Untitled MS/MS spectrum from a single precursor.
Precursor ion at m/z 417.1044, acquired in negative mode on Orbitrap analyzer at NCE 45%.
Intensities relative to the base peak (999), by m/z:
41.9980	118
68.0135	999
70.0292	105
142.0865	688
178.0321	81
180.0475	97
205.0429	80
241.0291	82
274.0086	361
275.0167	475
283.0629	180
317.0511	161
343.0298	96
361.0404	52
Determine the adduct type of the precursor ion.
[M-H]-
Exact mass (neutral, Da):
418.1118
PRECURSOR_FORMULA:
C21H22ClN2O3S-
Annotated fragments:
317.0511 C16H14ClN2OS-, 274.0086 C14H9ClNOS-, 68.0135 C3H2NO-
Interpret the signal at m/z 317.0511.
C16H14ClN2OS-
What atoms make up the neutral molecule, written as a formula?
C21H23ClN2O3S
How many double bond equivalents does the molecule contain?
11
Top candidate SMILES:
Cc1sc2c(c1C)C(c1ccc(Cl)cc1)=NC(CC(=O)OC(C)(C)C)C(=O)N2
